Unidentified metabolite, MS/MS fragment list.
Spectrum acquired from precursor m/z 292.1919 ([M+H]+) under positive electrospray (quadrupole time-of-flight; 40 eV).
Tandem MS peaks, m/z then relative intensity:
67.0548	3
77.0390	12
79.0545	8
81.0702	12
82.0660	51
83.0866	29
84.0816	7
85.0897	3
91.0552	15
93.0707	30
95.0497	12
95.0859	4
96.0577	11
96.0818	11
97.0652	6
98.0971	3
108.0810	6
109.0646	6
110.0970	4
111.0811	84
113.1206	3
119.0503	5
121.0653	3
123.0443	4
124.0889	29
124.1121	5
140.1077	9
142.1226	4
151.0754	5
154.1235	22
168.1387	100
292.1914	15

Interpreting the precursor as [M+H]+ gives M = 292.1919 - 1.0073, i.e. 291.1846 Da.
A 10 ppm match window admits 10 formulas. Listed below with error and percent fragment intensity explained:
C10H25N7OS +1.7 ppm, 93%
C17H25NO3 +4.1 ppm, 100%
C12H23F2N5O -8.4 ppm, 94%
C10H22FN7O2 +9.3 ppm, 95%
C17H25NO3 (+4.1 ppm, RDBE 6) gives the best fit to the product ions.
Candidate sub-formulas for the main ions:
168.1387 C10H18NO+, loss of C7H8O2
124.0889 C8H12O+, loss of C9H14NO2
111.0811 C7H11O+, loss of C10H15NO2
93.0707 C7H9+, loss of C10H17NO3
82.0660 C5H8N+, loss of C12H18O3
Product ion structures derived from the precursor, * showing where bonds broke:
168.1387 *CCN1CCC2(CCCOC2)C1
124.0889 *CCC1(C*)CCCOC1
Structure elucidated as COc1ccccc1OCCN1CCC2(CCCOC2)C1; its formula is C17H25NO3.
